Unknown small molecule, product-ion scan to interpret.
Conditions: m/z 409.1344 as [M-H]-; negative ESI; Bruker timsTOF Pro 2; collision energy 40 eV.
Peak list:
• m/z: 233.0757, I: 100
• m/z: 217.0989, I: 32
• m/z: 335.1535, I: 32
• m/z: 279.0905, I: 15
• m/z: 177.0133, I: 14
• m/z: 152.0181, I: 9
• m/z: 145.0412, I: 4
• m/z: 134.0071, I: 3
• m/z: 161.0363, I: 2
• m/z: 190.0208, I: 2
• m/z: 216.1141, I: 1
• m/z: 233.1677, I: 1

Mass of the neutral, [M-H]- basis: 409.1344 + 1.0073 = 410.1417 Da
Taking C21H22N4O3S from the 179 candidates at 10 ppm (+1.0 ppm error, RDBE 13).
My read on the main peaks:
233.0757 C12H13N2OS-, loss of C9H8N2O2
177.0133 C8H5N2OS-, loss of C13H16N2O2
145.0412 C8H5N2O-, loss of C13H16N2O2S
Candidate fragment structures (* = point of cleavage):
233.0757 *Sc1nc2ccccc2c(=O)n1CC(C)C
177.0133 *Sc1nc2ccccc2c(=O)n1*
145.0412 *c1nc2ccccc2c(=O)n1*
ID: CC(C)Cn1c(SCC(=O)Nc2ccc(C(N)=O)cc2)nc2ccccc2c1=O  FORMULA: C21H22N4O3S
